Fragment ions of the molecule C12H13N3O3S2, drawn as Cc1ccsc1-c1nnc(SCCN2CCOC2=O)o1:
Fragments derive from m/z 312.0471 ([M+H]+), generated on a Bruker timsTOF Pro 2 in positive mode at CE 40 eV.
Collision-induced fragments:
70.065 287 C4H8N+
114.055 999 C5H8NO2+
123.014 75
CCS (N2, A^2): 167.9
